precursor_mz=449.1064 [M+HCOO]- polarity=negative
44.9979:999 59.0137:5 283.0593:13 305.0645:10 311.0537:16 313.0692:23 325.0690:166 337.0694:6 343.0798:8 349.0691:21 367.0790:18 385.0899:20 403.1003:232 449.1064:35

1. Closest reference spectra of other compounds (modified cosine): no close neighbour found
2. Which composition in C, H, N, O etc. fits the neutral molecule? C21H21FO5S
3. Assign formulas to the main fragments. 403.1003 C21H20FO5S-
4. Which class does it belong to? Organooxygen compounds / Carbohydrates and carbohydrate conjugates
5. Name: Ipragliflozin
6. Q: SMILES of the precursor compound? OCC1OC(c2ccc(F)c(Cc3cc4ccccc4s3)c2)C(O)C(O)C1O
7. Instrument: Orbitrap ID-X
8. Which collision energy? NCE 20%
